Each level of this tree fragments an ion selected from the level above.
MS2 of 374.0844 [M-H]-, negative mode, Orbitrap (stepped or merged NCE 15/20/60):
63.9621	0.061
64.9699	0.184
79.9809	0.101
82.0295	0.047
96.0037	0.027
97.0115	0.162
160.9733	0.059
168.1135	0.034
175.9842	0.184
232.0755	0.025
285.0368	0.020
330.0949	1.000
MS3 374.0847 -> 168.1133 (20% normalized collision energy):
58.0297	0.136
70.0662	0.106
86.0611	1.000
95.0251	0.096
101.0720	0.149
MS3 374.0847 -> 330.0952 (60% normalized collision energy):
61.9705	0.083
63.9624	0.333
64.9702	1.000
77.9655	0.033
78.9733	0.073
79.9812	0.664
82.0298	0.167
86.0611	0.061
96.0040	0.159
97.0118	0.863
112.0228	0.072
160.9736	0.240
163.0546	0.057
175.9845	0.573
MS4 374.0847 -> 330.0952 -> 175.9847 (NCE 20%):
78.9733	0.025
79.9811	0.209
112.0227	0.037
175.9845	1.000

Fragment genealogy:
C14H20N3O5S2- -(C6H6O4S2)-> C8H14N3O-
C14H20N3O5S2- -(CO2)-> C13H20N3O3S2- -(C8H14N2O)-> C5H6NO2S2-
1. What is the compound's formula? C14H21N3O5S2
2. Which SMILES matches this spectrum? CCNC(=O)CN1CCN(S(=O)(=O)c2cc(C(=O)O)sc2C)CC1
